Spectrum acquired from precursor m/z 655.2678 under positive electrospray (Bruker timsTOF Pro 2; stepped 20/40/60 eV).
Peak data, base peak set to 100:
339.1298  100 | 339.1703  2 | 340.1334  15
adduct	[2M+Na]+
neutral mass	316.1399
formula	C15H19F3N2O2
